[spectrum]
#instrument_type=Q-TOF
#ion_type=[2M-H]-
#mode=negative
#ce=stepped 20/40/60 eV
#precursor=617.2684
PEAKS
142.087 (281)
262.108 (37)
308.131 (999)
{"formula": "C16H20FNO4", "smiles": "COc1ccc(CC(=O)NC2CCC(C(=O)O)CC2)cc1F"}
